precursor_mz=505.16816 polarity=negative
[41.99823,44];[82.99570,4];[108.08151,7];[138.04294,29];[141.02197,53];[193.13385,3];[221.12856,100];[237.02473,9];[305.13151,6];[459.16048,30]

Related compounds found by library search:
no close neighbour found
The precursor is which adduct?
[M+HCOO]-
What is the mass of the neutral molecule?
460.1700
Based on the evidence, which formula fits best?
C23H29ClN4O2S
Write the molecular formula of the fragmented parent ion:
C24H30ClN4O4S-
Annotated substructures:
amide, pyridine, thiophene, aryl chloride
Please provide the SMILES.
C1CCCC1CC(NC(=O)c1ccc(CNc2cc(Cl)cnc2C)s1)C(=O)NC1CC1
Instrument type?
Orbitrap ID-X, MSn scans merged into one pseudo-MS2
Collision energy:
NCE 15/20/40/60 merged
